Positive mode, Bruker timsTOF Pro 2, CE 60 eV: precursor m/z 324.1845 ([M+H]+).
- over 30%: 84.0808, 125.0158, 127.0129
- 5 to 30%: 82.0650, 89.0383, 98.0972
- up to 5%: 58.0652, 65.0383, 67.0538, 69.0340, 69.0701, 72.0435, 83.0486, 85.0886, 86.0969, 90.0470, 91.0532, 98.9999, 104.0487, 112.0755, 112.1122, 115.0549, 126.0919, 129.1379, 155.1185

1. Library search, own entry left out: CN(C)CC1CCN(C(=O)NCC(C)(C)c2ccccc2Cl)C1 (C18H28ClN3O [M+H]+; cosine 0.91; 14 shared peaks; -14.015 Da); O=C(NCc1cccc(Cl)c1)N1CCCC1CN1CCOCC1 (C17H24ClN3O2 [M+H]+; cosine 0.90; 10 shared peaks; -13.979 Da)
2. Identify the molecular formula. C17H26ClN3O
3. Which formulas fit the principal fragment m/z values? 125.0158 C7H6Cl+, 84.0808 C5H10N+, 82.0650 C5H8N+
4. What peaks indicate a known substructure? 125.0158 = chlorobenzyl
5. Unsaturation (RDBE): 6
6. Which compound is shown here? N-[3-(2-chlorophenyl)propyl]-3-[(dimethylamino)methyl]pyrrolidine-1-carboxamide
7. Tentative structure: CN(C)CC1CCN(C(=O)NCCCc2ccccc2Cl)C1
